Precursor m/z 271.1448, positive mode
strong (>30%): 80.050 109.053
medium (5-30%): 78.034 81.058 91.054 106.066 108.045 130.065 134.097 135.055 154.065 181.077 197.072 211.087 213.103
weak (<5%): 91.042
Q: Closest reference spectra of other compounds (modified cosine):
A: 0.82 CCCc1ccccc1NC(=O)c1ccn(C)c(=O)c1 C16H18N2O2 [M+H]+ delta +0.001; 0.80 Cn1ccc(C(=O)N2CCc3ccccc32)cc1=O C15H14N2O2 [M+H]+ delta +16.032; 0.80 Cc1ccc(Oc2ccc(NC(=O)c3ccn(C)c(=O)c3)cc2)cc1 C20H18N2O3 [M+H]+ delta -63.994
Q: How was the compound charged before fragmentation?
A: [M+H]+
Q: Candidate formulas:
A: C7H20FN6O2P (+2.2 ppm), C16H18N2O2 (+2.6 ppm), C13H22N2O2S (-9.9 ppm); 19 CHNOPSFCl formulas within 10 ppm
Q: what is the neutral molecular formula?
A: C16H18N2O2
Q: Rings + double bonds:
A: 9
Q: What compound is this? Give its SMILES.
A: CCN(C(=O)c1ccn(C)c(=O)c1)c1ccccc1C
Q: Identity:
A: N-ethyl-1-methyl-N-(2-methylphenyl)-2-oxo-1,2-dihydropyridine-4-carboxamide
Q: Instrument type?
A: Bruker timsTOF Pro 2
Q: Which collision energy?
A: 60 eV
Q: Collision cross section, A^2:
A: 162.7
